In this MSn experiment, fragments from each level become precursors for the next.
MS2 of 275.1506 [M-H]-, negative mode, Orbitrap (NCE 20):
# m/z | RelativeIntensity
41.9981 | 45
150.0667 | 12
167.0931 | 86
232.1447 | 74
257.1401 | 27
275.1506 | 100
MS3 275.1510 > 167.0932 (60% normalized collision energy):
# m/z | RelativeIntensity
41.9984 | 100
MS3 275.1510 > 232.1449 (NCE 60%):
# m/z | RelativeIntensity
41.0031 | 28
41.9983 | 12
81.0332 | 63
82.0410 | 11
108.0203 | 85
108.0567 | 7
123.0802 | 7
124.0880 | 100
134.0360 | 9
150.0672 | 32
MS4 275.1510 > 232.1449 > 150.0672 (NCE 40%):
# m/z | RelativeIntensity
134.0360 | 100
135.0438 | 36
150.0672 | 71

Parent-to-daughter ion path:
C14H19N4O2- -(C7H8O)-> C7H11N4O-
C14H19N4O2- -(CHNO)-> C13H18N3O- -(C6H10)-> C7H8N3O-
Formula	C14H20N4O2
Smiles	CC#CCCCC(=O)Nc1c(C(N)=O)n[nH]c1C(C)C
